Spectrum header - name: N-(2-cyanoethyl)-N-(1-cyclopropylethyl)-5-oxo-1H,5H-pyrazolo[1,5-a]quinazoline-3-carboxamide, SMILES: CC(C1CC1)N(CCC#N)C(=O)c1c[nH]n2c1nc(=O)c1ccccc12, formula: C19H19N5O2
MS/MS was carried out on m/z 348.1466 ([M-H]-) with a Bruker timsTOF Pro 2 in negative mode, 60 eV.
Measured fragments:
65.0138   248 / 65.9976   51 / 90.0087   142 / 117.0467   40 / 141.0460   74 / 155.0483   30 /
180.0439   42 / 182.0377   30 / 183.0432   426 / 184.0513   999 / 208.0383   68 / 209.0460   66 /
210.0309   214 / 239.0565   34 / 253.0727   41 / 279.0890   68
Ion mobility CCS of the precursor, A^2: 182.3
